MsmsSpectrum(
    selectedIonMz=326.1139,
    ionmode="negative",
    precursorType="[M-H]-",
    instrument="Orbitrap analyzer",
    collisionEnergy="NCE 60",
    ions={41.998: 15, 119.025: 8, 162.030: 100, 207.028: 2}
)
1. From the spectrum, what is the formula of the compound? C17H17N3O4
2. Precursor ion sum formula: C17H16N3O4-
3. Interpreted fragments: 162.030 C7H4N3O2-, 41.998 CNO-
4. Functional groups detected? methoxy; benzene ring; pyridine; pyrimidine
5. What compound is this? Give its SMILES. COc1ccc(CCn2c(=O)[nH]c3cccnc3c2=O)cc1OC
